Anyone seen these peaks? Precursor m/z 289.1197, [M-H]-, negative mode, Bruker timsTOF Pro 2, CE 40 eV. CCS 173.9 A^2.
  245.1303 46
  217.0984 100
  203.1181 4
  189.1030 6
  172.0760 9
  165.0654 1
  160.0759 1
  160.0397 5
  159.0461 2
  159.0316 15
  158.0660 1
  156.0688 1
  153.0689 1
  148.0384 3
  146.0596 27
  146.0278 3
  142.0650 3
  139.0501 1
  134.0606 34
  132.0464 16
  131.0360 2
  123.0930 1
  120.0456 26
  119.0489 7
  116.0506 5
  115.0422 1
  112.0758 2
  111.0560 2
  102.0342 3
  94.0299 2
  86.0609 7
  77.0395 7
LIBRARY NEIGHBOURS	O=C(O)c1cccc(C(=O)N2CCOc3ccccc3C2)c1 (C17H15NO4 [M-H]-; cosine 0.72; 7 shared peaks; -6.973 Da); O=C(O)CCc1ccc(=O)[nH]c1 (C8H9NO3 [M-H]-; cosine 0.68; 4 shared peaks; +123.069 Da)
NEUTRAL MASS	290.1267
CANDIDATE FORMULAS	C15H24ClFS (-0.5 ppm), C15H18N2O4 (+1.1 ppm), C14H23ClO4 (-5.2 ppm), C14H21F2O2P (+7.8 ppm); 28 CHNOPSFCl formulas within 10 ppm
FORMULA	C15H18N2O4
FRAGMENTS	245.1303 C14H17N2O2-; 217.0984 C12H13N2O2-; 134.0606 C8H8NO-
SMILES	CCN1CCCN(C(=O)c2cccc(C(=O)O)c2)CC1=O
NAME	3-(4-ethyl-3-oxo-1,4-diazepane-1-carbonyl)benzoic acid
